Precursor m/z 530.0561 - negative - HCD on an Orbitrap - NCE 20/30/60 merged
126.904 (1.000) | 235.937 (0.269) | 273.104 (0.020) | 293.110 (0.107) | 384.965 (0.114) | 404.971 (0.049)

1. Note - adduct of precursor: [M-H]-
2. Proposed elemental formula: C21H21F3IN3O2
3. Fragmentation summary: 235.937 C6H4FIN-; 126.904 I-
4. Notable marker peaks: 126.904 = iodide
5. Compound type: Benzenoids > Benzene and substituted derivatives > Benzoic acids and derivatives
6. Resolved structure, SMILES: O=C(c1ccc(F)c(F)c1Nc1ccc(I)cc1F)N1CC(O)(C2CCCCN2)C1
7. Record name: Cobimetinib
